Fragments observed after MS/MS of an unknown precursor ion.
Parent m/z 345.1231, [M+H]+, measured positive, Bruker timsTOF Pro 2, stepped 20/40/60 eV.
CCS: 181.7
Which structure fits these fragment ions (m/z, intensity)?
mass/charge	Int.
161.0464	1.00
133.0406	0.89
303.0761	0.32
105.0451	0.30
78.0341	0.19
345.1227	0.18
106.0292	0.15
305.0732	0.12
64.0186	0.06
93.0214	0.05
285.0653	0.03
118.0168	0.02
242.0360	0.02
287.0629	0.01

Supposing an [M+H]+ ion, M works out to 345.1231 - 1.0073 = 344.1158 Da.
81 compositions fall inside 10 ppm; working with C16H17ClN6O (+1.7 ppm; RDBE 11).
The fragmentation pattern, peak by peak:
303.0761 C13H12ClN6O+, loss of propene (C3H6)
285.0653 C13H10ClN6+, loss of C3H8O
161.0464 C7H5N4O+, loss of C9H13ClN2
105.0451 C6H5N2+, loss of C10H13ClN4O
Here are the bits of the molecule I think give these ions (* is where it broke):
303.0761 *Nc1c(Cl)cccc1NC(=O)c1cnc2c(c1)nnn2C
161.0464 *C(=O)c1cnc2c(c1)nnn2C
Matched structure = N-{3-chloro-2-[(propan-2-yl)amino]phenyl}-3-methyl-3H-[1,2,3]triazolo[4,5-b]pyridine-6-carboxamide, C16H17ClN6O, CC(C)Nc1c(Cl)cccc1NC(=O)c1cnc2c(c1)nnn2C
